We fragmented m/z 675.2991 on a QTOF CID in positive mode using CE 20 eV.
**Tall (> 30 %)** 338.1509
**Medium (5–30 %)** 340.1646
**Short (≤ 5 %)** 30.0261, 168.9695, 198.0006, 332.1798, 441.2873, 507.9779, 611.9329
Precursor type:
[2M+H]+
Uncharged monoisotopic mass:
337.1445
Neutral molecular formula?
C18H24ClNO3
State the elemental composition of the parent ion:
C36H49Cl2N2O6+
Assign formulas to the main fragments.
338.1509 C18H25ClNO3+
functional_groups:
amide; alcohol; methoxy; benzene ring; pyrrolidine; aryl chloride
Structural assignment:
COc1cccc(Cl)c1C(=O)N1CCCC1C1CCCCC1O
